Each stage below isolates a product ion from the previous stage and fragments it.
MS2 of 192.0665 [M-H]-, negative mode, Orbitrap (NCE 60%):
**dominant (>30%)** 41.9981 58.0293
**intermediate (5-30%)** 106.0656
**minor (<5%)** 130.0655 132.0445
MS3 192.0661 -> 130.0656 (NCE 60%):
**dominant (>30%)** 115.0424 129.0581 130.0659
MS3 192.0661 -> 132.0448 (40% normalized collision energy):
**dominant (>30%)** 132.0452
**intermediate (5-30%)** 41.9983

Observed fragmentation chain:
C10H10NO3- -(CH2O3)-> C9H8N-
C10H10NO3- -(C2H4O2)-> C8H6NO-
1. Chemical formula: C10H11NO3
2. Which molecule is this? 3-acetamido-4-methylbenzoic acid
3. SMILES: CC(=O)Nc1cc(C(=O)O)ccc1C
